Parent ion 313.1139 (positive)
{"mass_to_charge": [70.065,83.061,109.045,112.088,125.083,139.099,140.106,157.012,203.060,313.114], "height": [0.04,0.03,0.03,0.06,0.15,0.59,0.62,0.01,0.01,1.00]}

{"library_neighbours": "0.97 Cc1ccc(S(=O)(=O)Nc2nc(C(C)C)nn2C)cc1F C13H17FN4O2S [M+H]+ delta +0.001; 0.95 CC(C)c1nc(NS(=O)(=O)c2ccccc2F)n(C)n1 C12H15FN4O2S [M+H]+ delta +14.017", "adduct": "[M+H]+", "neutral_mass": "312.1056", "formula": "C13H17FN4O2S", "diagnostic_ions": "109.045 = fluorobenzyl", "name": "4-fluoro-3-methyl-N-[1-methyl-3-(propan-2-yl)-1H-1,2,4-triazol-5-yl]benzene-1-sulfonamide", "smiles": "Cc1cc(S(=O)(=O)Nc2nc(C(C)C)nn2C)ccc1F", "instrument": "Bruker timsTOF Pro 2", "collision_energy": "stepped 20/40/60 eV", "ccs": "171.9"}
